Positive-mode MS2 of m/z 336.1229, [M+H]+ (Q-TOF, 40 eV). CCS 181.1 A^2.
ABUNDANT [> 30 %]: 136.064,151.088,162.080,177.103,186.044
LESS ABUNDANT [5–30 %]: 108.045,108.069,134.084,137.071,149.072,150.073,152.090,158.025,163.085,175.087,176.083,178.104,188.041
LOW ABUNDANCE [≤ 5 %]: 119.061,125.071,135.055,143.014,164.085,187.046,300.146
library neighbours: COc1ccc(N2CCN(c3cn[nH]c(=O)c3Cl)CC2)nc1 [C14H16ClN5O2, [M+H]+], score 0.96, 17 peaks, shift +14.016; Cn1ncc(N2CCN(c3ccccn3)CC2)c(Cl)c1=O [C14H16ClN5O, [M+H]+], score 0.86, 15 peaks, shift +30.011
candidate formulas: C12H18F5NO4 (+0.1 ppm), C15H18ClN5O2 (+2.2 ppm), C13H17N7O2S (-2.4 ppm), C14H22ClNO6 (+6.1 ppm), C15H23F2NOS2 (-9.8 ppm); 68 CHNOPSFCl formulas within 10 ppm
formula: C15H18ClN5O2
fragments: 186.044 C7H9ClN3O+, 177.103 C10H13N2O+, 176.083 C9H10N3O+, 175.087 C10H11N2O+, 149.072 C8H9N2O+, 134.084 C8H10N2+, 108.069 C6H8N2+, 108.045 C6H6NO+
smiles: COc1ccc(N2CCN(c3cnn(C)c(=O)c3Cl)CC2)nc1
